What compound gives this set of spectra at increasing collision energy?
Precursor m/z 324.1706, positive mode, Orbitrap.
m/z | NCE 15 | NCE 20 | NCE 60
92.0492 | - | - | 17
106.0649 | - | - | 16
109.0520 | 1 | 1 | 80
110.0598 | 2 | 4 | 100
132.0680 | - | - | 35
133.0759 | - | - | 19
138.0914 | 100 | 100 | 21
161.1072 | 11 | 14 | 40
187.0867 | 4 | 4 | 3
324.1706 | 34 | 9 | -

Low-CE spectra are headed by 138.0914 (C8H12NO+); high-CE spectra are headed by 110.0598 (C6H8NO+).
Question: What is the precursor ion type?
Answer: [M+H]+
Question: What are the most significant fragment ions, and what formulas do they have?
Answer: 161.1072 C10H13N2+, 138.0914 C8H12NO+, 133.0759 C8H9N2+, 132.0680 C8H8N2+, 110.0598 C6H8NO+, 109.0520 C6H7NO+, 106.0649 C7H8N+, 92.0492 C6H6N+
Question: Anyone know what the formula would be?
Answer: C19H21N3O2
Question: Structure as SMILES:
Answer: c1cccc(OCC)c1NC(=O)Nc1cn(CC)c2ccccc12
